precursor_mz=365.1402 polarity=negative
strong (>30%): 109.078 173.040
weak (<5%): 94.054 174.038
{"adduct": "[M-H]-", "formula": "C15H22N6O3S", "fragments": "109.078 C6H9N2-", "groups": "lactam, sulfonamide, imidazole, pyrazole", "smiles": "CC(C)c1nc(S(=O)(=O)NC2CCCN(c3ccnn3C)C2=O)c[nH]1", "name": "N-[1-(1-methyl-1H-pyrazol-5-yl)-2-oxopiperidin-3-yl]-2-(propan-2-yl)-1H-imidazole-4-sulfonamide", "instrument": "Bruker timsTOF Pro 2", "collision_energy": "20/40/60 eV combined", "ccs": "190.6"}
